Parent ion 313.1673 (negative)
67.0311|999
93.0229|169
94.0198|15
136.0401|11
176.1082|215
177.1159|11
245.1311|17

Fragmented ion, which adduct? [M-H]-
Formulas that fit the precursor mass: C17H22N4O2 (+1.0 ppm), C13H27FO7 (+1.6 ppm), C12H25F3N4S (-2.0 ppm), C14H26ClF3N2 (+2.9 ppm); 29 CHNOPSFCl formulas within 10 ppm
Molecular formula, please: C17H22N4O2
Major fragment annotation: 176.1082 C11H14NO-, 67.0311 C3H3N2-
Substructures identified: amide; pyridine; imidazole
Report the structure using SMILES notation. O=C(NCCn1ccnc1)c1ccnc(OC2CCCCC2)c1
What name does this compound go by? 2-(cyclohexyloxy)-N-[2-(1H-imidazol-1-yl)ethyl]pyridine-4-carboxamide
Which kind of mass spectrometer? Bruker timsTOF Pro 2
CE: 40 eV
CCS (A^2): 189.7
